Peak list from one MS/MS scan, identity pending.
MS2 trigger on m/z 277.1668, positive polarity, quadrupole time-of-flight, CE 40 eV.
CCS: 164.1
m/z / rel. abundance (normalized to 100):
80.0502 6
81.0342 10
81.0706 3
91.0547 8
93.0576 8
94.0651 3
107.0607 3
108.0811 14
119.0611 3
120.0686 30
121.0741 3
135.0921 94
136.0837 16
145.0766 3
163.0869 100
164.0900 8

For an [M+H]+ ion, the uncharged species has mass 277.1668 - 1.0073 = 276.1595 Da.
Even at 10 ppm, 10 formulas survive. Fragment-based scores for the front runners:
C11H21FN4O3 -0.9 ppm, 16%
C14H20N4O2 +3.3 ppm, 91%
C9H21ClN8 +6.3 ppm, 43%
C9H18F2N8 -9.9 ppm, 54%
m/z 81.0342 cannot arise from C9H18F2N8, but from C14H20N4O2 it is readily C5H5O+.
The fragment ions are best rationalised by C14H20N4O2 (delta +3.3 ppm, RDBE 7).
Sub-formulas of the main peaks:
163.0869 C9H11N2O+, loss of C5H10N2O
145.0766 C9H9N2+, loss of C5H12N2O2
135.0921 C8H11N2+, loss of C6H10N2O2
120.0686 C7H8N2+, loss of C7H13N2O2
119.0611 C7H7N2+, loss of C7H14N2O2
107.0607 C6H7N2+, loss of C8H14N2O2
81.0342 C5H5O+, loss of C9H16N4O
80.0502 C5H6N+, loss of C9H15N3O2
Cleavage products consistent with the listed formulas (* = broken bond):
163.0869 *C(=O)c1c(CC)ncnc1CC
135.0921 *c1c(CC)ncnc1CC
Taken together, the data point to C(C)c1ncnc(CC)c1C(=O)NCC1CNC(=O)C1 (C14H20N4O2).
